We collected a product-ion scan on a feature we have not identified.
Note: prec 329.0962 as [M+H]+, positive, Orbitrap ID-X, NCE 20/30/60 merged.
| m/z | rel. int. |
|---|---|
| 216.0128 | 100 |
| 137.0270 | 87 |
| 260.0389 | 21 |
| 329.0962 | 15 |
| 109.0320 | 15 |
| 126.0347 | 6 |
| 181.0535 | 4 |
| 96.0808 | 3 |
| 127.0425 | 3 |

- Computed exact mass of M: 328.0893
- m/z 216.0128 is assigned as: C8H7FNO3S+
- Name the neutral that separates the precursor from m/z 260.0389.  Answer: C4H7N
- What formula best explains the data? C14H17FN2O4S
- Contained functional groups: amide, aniline nitrogen, sulfonamide, benzene ring, morpholine, aryl fluoride
- Give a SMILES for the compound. CS(=O)(=O)Nc1cc(C(=O)N2CCOCC23CC3)ccc1F
